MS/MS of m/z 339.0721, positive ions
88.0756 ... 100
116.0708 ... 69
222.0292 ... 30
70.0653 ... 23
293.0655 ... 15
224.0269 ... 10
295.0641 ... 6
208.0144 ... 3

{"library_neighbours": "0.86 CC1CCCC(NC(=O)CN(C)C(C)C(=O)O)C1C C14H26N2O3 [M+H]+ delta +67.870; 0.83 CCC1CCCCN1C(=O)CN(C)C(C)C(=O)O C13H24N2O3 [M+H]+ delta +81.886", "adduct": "[M+H]+", "neutral_mass": "338.0645", "formula": "C13H14ClF3N2O3", "groups": "carboxylic acid, amide, tertiary amine, benzene ring, trifluoromethyl, aryl chloride", "smiles": "Clc1ccc(NC(=O)CN(C)C(C)C(=O)O)cc1C(F)(F)F", "instrument": "Bruker timsTOF Pro 2", "collision_energy": "40 eV", "ccs": "173.7"}
